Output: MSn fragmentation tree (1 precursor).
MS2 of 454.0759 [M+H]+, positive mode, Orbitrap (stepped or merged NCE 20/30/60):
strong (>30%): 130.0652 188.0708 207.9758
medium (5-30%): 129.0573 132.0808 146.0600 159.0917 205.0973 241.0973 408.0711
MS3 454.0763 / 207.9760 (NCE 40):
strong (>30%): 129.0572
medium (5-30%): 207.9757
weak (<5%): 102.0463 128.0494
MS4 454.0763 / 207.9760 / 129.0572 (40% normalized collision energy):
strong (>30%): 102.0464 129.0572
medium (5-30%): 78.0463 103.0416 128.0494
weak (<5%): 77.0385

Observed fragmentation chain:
C22H21BrN3O3+, minus C13H14N2O3 gives C9H7BrN+, minus Br gives C9H7N+
1. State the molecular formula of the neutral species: C22H20BrN3O3
2. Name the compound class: Carboxylic acids and derivatives
3. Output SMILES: O=C(CCn1ccc2ccc(Br)cc21)NC(Cc1c[nH]c2ccccc12)C(=O)O
